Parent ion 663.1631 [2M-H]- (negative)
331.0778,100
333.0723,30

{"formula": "C16H14ClFN4O", "instrument": "Bruker timsTOF Pro 2", "collision_energy": "20 eV", "ccs": "242.3"}
